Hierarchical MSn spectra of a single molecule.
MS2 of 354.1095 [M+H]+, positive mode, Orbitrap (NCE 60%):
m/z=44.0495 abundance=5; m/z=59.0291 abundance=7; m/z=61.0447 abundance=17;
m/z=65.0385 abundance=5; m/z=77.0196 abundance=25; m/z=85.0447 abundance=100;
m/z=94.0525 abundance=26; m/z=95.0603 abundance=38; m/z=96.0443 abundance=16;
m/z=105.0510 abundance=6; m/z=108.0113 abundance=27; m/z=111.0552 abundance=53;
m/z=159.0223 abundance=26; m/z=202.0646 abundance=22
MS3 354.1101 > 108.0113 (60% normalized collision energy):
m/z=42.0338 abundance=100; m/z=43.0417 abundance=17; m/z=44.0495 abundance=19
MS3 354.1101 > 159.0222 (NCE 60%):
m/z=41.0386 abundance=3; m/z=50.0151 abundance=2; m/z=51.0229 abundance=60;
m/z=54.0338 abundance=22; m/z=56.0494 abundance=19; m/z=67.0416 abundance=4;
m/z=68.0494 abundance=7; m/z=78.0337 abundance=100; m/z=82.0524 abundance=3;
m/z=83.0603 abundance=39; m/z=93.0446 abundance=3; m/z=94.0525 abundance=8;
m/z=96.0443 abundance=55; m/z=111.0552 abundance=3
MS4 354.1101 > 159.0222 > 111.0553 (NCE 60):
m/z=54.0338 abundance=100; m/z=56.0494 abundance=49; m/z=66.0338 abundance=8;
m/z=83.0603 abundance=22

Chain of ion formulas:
C13H19F3N3O3S+ -(C11H13F3N2O)-> C2H6NO2S+
C13H19F3N3O3S+ -(C8H12F3NO)-> C5H7N2O2S+ -(OS)-> C5H7N2O+
- What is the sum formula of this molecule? C13H18F3N3O3S
- Report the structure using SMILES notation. CCC(CC(F)(F)F)C(=O)Nc1ccc(S(=O)(=O)N(C)C)cn1
